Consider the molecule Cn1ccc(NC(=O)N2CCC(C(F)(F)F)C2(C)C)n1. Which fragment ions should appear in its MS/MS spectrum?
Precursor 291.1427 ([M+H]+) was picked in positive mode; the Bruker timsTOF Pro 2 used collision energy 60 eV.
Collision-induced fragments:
| Peak | Product m/z | RA | label |
| :--- | :--- | :--- | :--- |
| 1 | 81.070 | 9 | C6H9+ |
| 2 | 83.028 | 12 | C5H4F+ |
| 3 | 91.055 | 24 |  |
| 4 | 93.059 | 10 |  |
| 5 | 95.030 | 10 |  |
| 6 | 96.056 | 31 |  |
| 7 | 108.081 | 13 | C7H10N+ |
| 8 | 109.045 | 53 |  |
| 9 | 111.061 | 30 |  |
| 10 | 124.051 | 62 | C5H6N3O+ |
| 11 | 128.088 | 100 | C7H11FN+ |
| 12 | 152.069 | 37 | C6H9F3N+ |
CCS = 161.1
